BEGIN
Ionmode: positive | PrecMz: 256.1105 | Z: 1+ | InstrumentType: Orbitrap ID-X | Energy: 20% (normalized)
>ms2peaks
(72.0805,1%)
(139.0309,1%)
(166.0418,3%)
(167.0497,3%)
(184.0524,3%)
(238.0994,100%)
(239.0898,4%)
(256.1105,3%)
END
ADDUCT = [M+H]+
FORMULA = C13H18ClNO2
NEUTRAL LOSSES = H2O (water) to 238.0994
CLASS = Oxazinanes
SMILES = CC1(C)COC(O)(c2cccc(Cl)c2)C(C)N1
NAME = Radafaxine
